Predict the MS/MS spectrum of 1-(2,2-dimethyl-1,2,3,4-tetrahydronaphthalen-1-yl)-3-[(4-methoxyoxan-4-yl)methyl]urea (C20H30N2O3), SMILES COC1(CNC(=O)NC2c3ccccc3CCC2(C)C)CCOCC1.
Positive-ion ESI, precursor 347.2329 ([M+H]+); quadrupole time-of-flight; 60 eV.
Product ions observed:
mass=67.054;height=2 = C5H7+
mass=79.054;height=3 = C6H7+
mass=91.055;height=13 = C7H7+
mass=97.065;height=9 = C6H9O+
mass=105.070;height=4 = C8H9+
mass=115.055;height=19 = C9H7+
mass=117.070;height=100 = C9H9+
mass=129.070;height=6 = C10H9+
mass=130.078;height=5 = C10H10+
mass=131.086;height=10 = C10H11+
mass=144.094;height=3 = C11H12+
mass=159.117;height=8 = C12H15+
